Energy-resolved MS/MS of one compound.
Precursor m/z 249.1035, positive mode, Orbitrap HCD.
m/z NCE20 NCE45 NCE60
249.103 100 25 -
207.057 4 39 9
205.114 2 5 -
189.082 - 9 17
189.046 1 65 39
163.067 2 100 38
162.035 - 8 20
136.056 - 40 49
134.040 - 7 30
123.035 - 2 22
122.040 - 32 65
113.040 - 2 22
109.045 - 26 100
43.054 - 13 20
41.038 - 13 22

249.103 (C13H14FN2O2+) dominates at low energy and 109.045 (C7H6F+) at high energy.
The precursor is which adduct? [M+H]+
Write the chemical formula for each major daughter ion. 207.057 C10H8FN2O2+, 189.082 C11H10FN2+, 189.046 C10H6FN2O+, 163.067 C9H8FN2+, 109.045 C7H6F+, 43.054 C3H7+, 41.038 C3H5+
MolecularFormula: C13H13FN2O2
What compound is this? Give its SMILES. CC(C)c1c(C(=O)O)cnn1-c1ccc(F)cc1
Name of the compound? 1-(4-fluorophenyl)-5-(propan-2-yl)-1H-pyrazole-4-carboxylic acid
